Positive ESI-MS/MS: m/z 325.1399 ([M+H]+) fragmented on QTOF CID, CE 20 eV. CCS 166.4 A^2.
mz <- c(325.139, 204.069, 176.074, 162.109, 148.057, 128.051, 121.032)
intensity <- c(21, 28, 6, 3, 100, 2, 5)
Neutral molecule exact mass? 324.1319
Chemical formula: C13H22F2N2O3S
Interpret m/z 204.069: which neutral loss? C5H9F2N
Can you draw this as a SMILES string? C1CN(C(=O)N(C(C)CS(C)(=O)=O)C2CC2)CCC1(F)F
Compound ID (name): N-cyclopropyl-4,4-difluoro-N-(1-methanesulfonylpropan-2-yl)piperidine-1-carboxamide
